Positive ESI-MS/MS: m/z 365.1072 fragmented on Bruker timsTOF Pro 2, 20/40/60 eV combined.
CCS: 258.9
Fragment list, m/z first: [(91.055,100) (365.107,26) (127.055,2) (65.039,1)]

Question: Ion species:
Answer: [M+H]+
Question: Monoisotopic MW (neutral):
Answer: 364.0994
Question: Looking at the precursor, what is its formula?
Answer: C19H17N4O2S+
Question: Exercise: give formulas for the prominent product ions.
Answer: 91.055 C7H7+
Question: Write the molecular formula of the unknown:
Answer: C19H16N4O2S
Question: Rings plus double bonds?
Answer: 14
Question: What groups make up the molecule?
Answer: sulfonamide; benzene ring
Question: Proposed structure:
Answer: O=S(=O)(Nc1nncn1Cc1ccccc1)c1cccc2ccccc12
